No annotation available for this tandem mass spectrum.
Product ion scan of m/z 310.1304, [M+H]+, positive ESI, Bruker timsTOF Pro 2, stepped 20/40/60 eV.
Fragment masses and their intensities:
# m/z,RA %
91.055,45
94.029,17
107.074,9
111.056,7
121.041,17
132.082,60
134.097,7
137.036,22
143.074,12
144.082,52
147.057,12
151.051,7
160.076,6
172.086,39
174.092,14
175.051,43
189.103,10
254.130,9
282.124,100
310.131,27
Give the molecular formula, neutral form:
C16H15N5O2
Which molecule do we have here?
N-(3-hydroxypyridin-2-yl)-5-methyl-1-(3-methylphenyl)-1H-1,2,3-triazole-4-carboxamide
Proposed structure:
Cc1cccc(-n2nnc(C(=O)Nc3ncccc3O)c2C)c1
